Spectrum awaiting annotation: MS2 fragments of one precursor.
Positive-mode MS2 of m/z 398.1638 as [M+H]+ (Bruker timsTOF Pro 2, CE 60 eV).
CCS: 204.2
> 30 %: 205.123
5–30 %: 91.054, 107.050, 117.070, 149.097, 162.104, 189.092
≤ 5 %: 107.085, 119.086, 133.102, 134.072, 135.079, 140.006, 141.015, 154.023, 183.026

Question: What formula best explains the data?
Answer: C19H27NO6S
Question: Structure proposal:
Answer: CC(C)c1cc(C(=O)OCC(=O)NC2CCS(=O)(=O)C2)c(O)c(C(C)C)c1
Question: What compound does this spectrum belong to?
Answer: [(1,1-dioxo-1lambda6-thiolan-3-yl)carbamoyl]methyl 2-hydroxy-3,5-bis(propan-2-yl)benzoate
